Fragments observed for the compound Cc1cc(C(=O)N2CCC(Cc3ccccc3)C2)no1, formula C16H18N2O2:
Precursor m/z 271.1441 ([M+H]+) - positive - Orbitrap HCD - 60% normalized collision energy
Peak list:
medium, 5-30%: 43.0177,105.0695 [C8H9+],115.0539 [C9H7+],130.0773 [C10H10+],128.0617 [C10H8+]
large, >30%: 91.0538 [C7H7+],117.0695 [C9H9+]
